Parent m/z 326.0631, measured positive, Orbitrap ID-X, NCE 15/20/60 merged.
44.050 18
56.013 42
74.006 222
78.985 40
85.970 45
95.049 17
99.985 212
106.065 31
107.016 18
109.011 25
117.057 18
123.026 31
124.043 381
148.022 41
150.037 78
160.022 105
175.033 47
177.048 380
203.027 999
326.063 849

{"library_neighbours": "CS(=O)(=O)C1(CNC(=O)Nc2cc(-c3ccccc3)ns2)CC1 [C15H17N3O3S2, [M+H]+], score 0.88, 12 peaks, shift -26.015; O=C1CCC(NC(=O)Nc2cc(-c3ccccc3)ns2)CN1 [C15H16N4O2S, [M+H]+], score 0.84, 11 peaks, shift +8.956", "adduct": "[M+H]+", "neutral_mass": "325.0555", "candidate_formulas": "C13H15N3O3S2 (+1.0 ppm), C8H10F3N7O2S (-3.2 ppm), C12H11F4NO5 (-4.7 ppm); 42 CHNOPSFCl formulas within 5 ppm", "formula": "C13H15N3O3S2", "fragments": "203.027 C10H7N2OS+, 177.048 C9H9N2S+, 175.033 C9H7N2S+, 160.022 C9H6NS+, 124.043 C3H10NO2S+, 85.970 C2NOS+, 74.006 C2H4NS+, 56.013 C2H2NO+", "smiles": "c1ccc(-c2cc(NC(=O)NCCS(C)(=O)=O)sn2)cc1"}
